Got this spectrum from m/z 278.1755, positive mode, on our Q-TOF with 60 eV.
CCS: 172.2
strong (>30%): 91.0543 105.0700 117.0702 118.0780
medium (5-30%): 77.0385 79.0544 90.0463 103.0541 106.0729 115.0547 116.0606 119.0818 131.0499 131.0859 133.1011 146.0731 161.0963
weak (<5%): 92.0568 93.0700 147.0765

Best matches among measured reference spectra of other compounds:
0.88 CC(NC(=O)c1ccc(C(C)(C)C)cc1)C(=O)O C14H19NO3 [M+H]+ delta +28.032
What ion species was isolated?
[M+H]+
Possible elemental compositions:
C9H23N7OS (-0.9 ppm), C16H23NO3 (+1.6 ppm), C14H25F2NS (+2.3 ppm), C13H24FNO4 (-2.6 ppm), C14H20FN5 (-7.4 ppm); 8 CHNOPSFCl formulas within 10 ppm
What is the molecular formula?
C16H23NO3
For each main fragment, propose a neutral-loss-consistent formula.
146.0731 C10H10O+; 118.0780 C9H10+; 117.0702 C9H9+
Contained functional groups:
carboxylic acid, amide, benzene ring
Molecule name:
2-[(4-tert-butylphenyl)formamido]-3-methylbutanoic acid
Proposed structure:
c1cc(C(C)(C)C)ccc1C(=O)NC(C(=O)O)C(C)C
